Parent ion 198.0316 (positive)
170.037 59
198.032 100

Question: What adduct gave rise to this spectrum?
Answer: [M+H]+
Question: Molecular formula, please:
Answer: C9H8ClNO2
Question: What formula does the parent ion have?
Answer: C9H9ClNO2+
Question: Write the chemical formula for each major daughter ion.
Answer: 170.037 C8H9ClNO+
Question: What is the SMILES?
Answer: C1CC1c1cc(C(=O)O)ncc1Cl
Question: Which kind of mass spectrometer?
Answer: Orbitrap ID-X
Question: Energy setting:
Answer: 20% (normalized)
